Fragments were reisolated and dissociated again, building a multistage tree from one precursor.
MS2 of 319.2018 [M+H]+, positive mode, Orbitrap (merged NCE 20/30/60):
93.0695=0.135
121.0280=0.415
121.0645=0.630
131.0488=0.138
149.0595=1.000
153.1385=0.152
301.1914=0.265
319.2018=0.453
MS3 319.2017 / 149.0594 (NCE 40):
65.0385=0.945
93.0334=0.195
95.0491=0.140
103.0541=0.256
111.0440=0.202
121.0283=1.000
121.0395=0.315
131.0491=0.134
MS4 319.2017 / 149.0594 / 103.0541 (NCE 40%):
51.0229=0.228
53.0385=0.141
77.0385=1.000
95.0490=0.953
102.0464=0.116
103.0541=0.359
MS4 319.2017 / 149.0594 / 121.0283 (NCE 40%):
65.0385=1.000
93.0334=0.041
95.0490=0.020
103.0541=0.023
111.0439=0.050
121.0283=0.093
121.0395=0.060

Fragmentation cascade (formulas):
C18H27N2O3+, minus C9H18N2O gives C9H9O2+, minus CH2O2 gives C8H7+
C18H27N2O3+, minus C9H18N2O gives C9H9O2+, minus C2H4 gives C7H5O2+
Question: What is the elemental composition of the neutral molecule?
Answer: C18H26N2O3
Question: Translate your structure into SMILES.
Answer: CCOc1ccccc1C(=O)N1CCN(CC(O)C2CC2)CC1
